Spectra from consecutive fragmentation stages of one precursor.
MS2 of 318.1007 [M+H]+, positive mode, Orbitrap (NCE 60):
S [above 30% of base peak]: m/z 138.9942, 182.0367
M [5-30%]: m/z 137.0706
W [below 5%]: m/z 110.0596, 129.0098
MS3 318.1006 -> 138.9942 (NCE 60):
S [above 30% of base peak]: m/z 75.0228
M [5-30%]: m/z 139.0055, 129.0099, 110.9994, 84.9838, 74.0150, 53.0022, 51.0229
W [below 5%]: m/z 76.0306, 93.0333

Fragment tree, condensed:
C16H17ClN3O2+ -(C9H13N3O)-> C7H4ClO+
FORMULA: C16H16ClN3O2
SMILES: O=C(NCCn1cnc(C2CC2)cc1=O)c1ccc(Cl)cc1
